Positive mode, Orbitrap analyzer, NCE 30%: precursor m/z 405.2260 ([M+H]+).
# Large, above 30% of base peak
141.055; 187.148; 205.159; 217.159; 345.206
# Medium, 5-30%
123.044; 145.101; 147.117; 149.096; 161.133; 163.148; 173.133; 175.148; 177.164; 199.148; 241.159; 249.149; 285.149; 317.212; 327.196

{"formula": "C23H32O6", "smiles": "CC(=O)OC1CC(=O)C2(C)C3CC4=C(OC(C)CC4=O)OC3(C)CCC2C1(C)C"}
